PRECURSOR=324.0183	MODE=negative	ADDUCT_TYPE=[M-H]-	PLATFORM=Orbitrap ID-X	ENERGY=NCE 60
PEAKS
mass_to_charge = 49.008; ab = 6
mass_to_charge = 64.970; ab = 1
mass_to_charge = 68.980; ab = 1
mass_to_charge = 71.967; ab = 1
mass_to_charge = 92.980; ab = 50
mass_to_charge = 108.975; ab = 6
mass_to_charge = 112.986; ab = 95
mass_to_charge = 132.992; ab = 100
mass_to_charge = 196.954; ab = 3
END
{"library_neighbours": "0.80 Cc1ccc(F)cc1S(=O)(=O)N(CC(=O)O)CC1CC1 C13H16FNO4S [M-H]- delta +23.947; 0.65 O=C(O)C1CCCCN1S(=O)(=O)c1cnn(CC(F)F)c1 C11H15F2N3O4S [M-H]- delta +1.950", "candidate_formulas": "C13H11NO7S (-0.1 ppm), C11H13F2NO4S2 (+0.5 ppm), C8H18Cl2NO6P (+2.1 ppm), C14H13ClNO4P (-4.6 ppm); 43 CHNOPSFCl formulas within 5 ppm", "formula": "C11H13F2NO4S2", "groups": "carboxylic acid, sulfonamide, piperidine, thiophene", "smiles": "O=C(O)C1CCCCN1S(=O)(=O)c1cscc1C(F)F"}
